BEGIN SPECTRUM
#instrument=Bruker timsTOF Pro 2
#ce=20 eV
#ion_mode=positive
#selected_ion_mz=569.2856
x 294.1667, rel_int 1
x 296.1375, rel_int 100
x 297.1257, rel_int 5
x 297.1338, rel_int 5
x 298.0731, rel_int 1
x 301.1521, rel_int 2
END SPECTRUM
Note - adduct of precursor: [2M+Na]+. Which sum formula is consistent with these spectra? C15H19N3O2.
